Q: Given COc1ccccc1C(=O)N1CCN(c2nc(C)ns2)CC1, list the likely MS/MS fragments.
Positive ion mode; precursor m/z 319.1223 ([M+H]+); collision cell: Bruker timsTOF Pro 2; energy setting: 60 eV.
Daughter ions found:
Dominant (above 30% of base peak):
77.039 [C6H5+] 92.026 135.045 [C8H7O2+]
Intermediate (5-30%):
79.054 [C6H7+] 105.034 [C7H5O+] 120.021
Minor (below 5%):
91.055 [C7H7+] 160.076 [C10H10NO+]
